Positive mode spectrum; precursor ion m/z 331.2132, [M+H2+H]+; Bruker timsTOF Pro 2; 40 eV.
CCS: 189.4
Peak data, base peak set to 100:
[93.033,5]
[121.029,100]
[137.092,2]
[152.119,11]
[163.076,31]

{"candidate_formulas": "C18H24N4O2 (+1.1 ppm), C10H28N6O4S (+3.0 ppm), C10H29ClN8S (-6.6 ppm), C13H22F2N8 (-10.0 ppm); 31 CHNOPSFCl formulas within 10 ppm", "formula": "C18H24N4O2", "precursor_ion": "C18H27N4O2+", "fragments": "163.076 C10H11O2+; 152.119 C8H14N3+; 121.029 C7H5O2+; 93.033 C6H5O+", "rdbe": "9", "smiles": "CCCOc1ccc(C(=O)N2CCCC(c3nncn3C)C2)cc1", "name": "3-(4-methyl-4H-1,2,4-triazol-3-yl)-1-(4-propoxybenzoyl)piperidine"}
